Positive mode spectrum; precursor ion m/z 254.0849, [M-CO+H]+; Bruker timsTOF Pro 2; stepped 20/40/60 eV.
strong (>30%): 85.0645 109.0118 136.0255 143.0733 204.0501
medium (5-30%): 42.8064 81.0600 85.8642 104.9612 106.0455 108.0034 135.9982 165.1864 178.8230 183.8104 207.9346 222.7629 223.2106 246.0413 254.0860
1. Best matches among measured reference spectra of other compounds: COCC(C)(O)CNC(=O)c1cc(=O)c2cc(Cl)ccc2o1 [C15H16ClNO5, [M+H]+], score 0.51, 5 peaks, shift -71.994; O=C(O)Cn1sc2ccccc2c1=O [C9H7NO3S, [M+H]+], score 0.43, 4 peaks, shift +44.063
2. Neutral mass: 281.0722
3. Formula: C13H15NO4S
4. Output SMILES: O=C(O)c1ccc(C(=O)N2CCOCC2C2CC2)s1
